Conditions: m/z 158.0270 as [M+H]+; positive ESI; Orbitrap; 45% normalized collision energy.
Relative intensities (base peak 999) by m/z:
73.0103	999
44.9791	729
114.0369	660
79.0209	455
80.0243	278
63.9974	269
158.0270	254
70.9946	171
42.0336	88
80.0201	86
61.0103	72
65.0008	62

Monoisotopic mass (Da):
157.0197
Which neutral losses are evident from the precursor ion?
CO2 (carbon dioxide) to 114.0369
Chemical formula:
C6H7NO2S
Note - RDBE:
4
Inferred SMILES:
Cc1nc(C)c(C(=O)O)s1
